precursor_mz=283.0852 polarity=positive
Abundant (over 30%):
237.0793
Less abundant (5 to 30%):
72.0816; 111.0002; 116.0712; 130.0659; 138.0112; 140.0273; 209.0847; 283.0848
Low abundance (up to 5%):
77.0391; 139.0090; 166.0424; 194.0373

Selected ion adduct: [M+H]+. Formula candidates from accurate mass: C13H15ClN2O3 (+2.8 ppm), C13H15ClF4 (-6.8 ppm), C8H15ClF4N2O2 (+7.5 ppm), C13H18Cl2F2 (+9.1 ppm); 34 CHNOPSFCl formulas within 10 ppm. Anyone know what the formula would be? C13H15ClN2O3. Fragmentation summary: 237.0793 C12H14ClN2O+, 209.0847 C11H14ClN2+, 140.0273 C7H7ClN+, 138.0112 C7H5ClN+, 130.0659 C9H8N+, 116.0712 C5H10NO2+, 111.0002 C6H4Cl+, 72.0816 C4H10N+. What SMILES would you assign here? CN(CC(=O)O)C1CCN(c2ccccc2Cl)C1=O. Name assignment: 2-{[1-(2-chlorophenyl)-2-oxopyrrolidin-3-yl](methyl)amino}acetic acid. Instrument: Bruker timsTOF Pro 2. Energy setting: stepped 20/40/60 eV. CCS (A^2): 160.0.
